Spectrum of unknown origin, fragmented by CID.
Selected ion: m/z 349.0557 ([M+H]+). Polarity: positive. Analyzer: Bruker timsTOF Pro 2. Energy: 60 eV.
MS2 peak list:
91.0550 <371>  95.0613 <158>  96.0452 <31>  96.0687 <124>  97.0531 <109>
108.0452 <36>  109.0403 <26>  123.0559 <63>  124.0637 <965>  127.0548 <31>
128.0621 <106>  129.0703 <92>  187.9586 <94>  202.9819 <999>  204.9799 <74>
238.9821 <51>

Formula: C16H17BrN2O2
Smiles: c1c(Br)c(=O)c(NC(=O)CCCc2ccccc2)cn1C
